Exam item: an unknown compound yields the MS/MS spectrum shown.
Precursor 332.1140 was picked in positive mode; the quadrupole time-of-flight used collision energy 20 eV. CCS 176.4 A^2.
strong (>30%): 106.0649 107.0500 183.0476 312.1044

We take [M+H]+, so the intact neutral weighs 332.1140 - 1.0073 = 331.1067 Da.
Mass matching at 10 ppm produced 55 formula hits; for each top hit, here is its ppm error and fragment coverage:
C13H13F4N5O +3.3 ppm, 100%
C15H19F2NO3S +4.1 ppm, 100%
C11H18FN7S2 +5.5 ppm, 100%
The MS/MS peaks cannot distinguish C15H19F2NO3S from C13H13F4N5O. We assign C15H19F2NO3S (+4.1 ppm error, RDBE 6).
Fragment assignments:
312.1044 C15H19FNO3S+, loss of hydrogen fluoride (FH)
183.0476 C9H11O2S+, loss of C6H9F2NO
106.0649 C7H8N+, loss of C8H12F2O3S
Give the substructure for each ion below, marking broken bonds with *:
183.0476 *Cc1ccc(S(=O)(=O)CC)cc1
106.0649 *NCc1ccc(*)cc1
We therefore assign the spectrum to CCS(=O)(=O)c1ccc(CNC(=O)CC2CC(F)(F)C2)cc1, a compound of formula C15H19F2NO3S.
